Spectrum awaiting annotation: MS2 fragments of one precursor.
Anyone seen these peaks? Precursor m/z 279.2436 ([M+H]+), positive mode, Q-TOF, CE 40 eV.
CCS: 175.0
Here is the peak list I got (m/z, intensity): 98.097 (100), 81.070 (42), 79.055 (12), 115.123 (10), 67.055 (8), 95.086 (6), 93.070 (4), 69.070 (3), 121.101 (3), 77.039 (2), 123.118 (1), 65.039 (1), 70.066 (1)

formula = C17H30N2O
smiles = CC1CCN(C(=O)CC(C2CCC2)C2CCC2)CC1N
